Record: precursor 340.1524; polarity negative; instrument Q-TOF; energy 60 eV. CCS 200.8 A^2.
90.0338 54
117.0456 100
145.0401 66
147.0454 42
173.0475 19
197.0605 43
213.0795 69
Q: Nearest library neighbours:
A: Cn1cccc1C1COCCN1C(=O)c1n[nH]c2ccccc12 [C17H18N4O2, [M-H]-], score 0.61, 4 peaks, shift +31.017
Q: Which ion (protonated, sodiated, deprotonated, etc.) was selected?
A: [M-H]-
Q: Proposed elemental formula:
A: C16H19N7O2
Q: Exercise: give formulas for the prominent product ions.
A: 213.0795 C11H9N4O-, 90.0338 C6H4N-
Q: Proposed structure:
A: n1[nH]c(NCc2cnn(C)n2)c(C(=O)Nc2ccccc2OC)c1C
